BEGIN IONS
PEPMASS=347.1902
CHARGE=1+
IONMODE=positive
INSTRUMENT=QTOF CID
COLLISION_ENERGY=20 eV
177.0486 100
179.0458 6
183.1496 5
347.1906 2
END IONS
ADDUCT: [M+H]+
FORMULA: C18H26N4OS
SMILES: s1ccn2c(CN3CCCC(NC(=O)CCC)C3)c(C3CC3)nc12
